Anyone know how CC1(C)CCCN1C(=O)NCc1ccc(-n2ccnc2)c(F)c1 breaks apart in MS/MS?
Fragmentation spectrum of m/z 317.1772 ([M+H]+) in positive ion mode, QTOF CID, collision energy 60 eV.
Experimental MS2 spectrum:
strong (>30%): 176.0748 218.0725
medium (5-30%): 148.0559 156.0685 175.0670 162.0592
weak (<5%): 155.0605 128.0498 135.0481 129.0548 108.0372 122.0528
